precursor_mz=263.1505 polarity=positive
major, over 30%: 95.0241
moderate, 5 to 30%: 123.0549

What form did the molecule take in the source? [M+H-CH3OH]+. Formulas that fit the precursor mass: C14H22N4O3 (+0.8 ppm), C8H23N8O2P (+4.4 ppm), C13H26O7 (+5.4 ppm), C12H19FN8 (-7.6 ppm); 14 CHNOPSFCl formulas within 10 ppm. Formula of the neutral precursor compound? C14H22N4O3. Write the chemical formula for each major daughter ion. 123.0549 C6H7N2O+, 95.0241 C4H3N2O+. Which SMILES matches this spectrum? CCn1cc(C(=O)N2CCCC2(COC)C(=O)NC)cn1. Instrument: Bruker timsTOF Pro 2. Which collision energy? 60 eV. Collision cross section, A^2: 159.6.
